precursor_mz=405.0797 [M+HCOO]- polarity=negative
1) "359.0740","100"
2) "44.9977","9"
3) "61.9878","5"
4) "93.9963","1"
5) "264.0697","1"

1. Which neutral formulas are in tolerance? C14H20N2O5S2 (+0.4 ppm), C10H16F3N4O5P (+1.3 ppm), C12H12ClF3N8 (-2.9 ppm), C12H17ClF4N4S (+4.6 ppm), C13H16F4O7 (-4.8 ppm); 64 CHNOPSFCl formulas within 5 ppm
2. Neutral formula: C14H20N2O5S2
3. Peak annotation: 359.0740 C14H19N2O5S2-
4. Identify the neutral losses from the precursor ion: CH2O2 (formic acid from the adduct) to 359.0740
5. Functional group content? sulfonamide, benzene ring, piperidine
6. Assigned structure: c1(S(=O)(=O)N2CCC(S(=O)(=O)NC)CC2)cccc2c1OCC2
7. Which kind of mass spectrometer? Orbitrap ID-X
8. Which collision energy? NCE 15
